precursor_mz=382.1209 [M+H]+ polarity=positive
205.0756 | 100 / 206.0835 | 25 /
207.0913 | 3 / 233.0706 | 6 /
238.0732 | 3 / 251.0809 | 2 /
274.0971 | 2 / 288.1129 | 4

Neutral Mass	381.1147
Formula	C20H19N3O3S
Smiles	CSCCC(NC(=O)c1cc(-c2ccccn2)nc2ccccc12)C(=O)O
Instrument	Orbitrap ID-X
Collision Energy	NCE 60%
